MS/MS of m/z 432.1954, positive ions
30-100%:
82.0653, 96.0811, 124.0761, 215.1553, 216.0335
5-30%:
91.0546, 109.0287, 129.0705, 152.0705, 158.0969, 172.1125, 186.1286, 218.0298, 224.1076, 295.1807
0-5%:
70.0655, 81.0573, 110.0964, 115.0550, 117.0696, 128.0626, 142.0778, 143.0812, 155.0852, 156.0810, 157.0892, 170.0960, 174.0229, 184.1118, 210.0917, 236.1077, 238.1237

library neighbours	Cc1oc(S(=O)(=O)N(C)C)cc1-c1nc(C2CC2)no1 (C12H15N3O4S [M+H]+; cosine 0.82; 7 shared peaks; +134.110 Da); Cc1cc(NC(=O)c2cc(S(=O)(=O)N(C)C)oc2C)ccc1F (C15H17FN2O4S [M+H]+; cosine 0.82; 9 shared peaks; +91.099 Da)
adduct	[M+H]+
formula	C22H29N3O4S
fragments	216.0335 C8H10NO4S+, 215.1553 C14H19N2+, 124.0761 C7H10NO+, 96.0811 C6H10N+, 82.0653 C5H8N+
smiles	Cc1oc(S(=O)(=O)N(C)C)cc1C(=O)N1Cc2ccccc2C2(CCN(C)CC2)C1
instrument	Bruker timsTOF Pro 2
collision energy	60 eV
ccs	201.8
